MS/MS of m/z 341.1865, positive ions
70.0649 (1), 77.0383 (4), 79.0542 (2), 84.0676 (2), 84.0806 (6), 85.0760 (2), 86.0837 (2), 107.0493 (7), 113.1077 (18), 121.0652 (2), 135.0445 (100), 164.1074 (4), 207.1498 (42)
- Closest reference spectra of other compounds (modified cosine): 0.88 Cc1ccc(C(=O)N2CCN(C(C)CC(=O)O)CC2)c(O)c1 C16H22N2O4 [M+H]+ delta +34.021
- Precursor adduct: [M+H]+
- Give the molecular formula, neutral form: C20H24N2O3
- Main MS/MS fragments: 207.1498 C12H19N2O+, 135.0445 C8H7O2+, 113.1077 C6H13N2+, 107.0493 C7H7O+, 84.0806 C5H10N+
- SMILES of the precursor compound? Cc1ccc(C(=O)N2CCN(CCOc3ccccc3)CC2)c(O)c1
- Instrument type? Bruker timsTOF Pro 2
- Collision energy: 40 eV
- CCS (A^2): 189.4
